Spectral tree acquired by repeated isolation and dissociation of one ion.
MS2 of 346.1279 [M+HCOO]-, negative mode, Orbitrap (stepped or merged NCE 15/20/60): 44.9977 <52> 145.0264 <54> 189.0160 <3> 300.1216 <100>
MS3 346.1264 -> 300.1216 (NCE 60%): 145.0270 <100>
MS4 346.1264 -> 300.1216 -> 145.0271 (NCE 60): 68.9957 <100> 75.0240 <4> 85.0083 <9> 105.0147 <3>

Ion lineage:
C16H19F3NO4- -(CH2O2)-> C15H17F3NO2- -(C8H13NO2)-> C7H4F3-
Question: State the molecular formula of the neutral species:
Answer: C15H18F3NO2
Question: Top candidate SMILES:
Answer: CC1(CNC(=O)c2cccc(C(F)(F)F)c2)CCOCC1
